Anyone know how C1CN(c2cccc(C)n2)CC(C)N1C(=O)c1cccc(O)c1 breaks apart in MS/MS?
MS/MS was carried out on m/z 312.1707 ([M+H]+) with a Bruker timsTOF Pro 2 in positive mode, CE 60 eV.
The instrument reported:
65.039 180
92.050 58
93.034 999
108.068 25
121.029 534
133.076 25
135.092 62
149.107 28
